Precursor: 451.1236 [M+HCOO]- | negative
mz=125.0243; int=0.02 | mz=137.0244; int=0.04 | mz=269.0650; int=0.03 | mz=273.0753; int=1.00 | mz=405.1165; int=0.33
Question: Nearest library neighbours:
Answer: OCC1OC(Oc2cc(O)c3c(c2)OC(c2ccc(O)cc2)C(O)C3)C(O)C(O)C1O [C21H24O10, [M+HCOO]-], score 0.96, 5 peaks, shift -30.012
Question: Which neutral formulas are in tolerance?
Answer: C22H19FN4OS (-2.4 ppm), C20H22O9 (-2.4 ppm), C12H24ClFN4O8 (-3.1 ppm); 91 CHNOPSFCl formulas within 5 ppm
Question: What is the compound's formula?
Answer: C20H22O9
Question: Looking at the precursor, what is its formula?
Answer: C21H23O11-
Question: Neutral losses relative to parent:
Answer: CH2O2 (formic acid from the adduct) to 405.1165
Question: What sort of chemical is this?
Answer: Phenylpropanoids and polyketides > Flavonoids > Flavonoid glycosides
Question: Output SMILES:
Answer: OCC1OC(Oc2cc(O)c3c(c2)OC(c2ccc(O)cc2)C(O)C3)C(O)C1O
Question: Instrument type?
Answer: Orbitrap ID-X
Question: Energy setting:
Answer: NCE 15%
